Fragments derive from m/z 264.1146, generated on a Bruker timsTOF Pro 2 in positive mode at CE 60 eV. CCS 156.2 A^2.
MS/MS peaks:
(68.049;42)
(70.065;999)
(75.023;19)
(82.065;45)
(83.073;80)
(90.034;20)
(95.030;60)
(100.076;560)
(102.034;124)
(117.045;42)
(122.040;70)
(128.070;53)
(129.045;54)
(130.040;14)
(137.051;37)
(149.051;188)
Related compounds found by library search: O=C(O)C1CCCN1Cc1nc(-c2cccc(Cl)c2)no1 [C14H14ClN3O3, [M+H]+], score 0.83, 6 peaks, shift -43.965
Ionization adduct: [M+H]+
Composition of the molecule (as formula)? C13H14FN3O2
Fragment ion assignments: 149.051 C8H6FN2+, 102.034 C7H4N+, 100.076 C5H10NO+, 83.073 C5H9N+, 70.065 C4H8N+
Enter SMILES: n1c(CN2CCCC2C(=O)O)[nH]c2cccc(F)c12
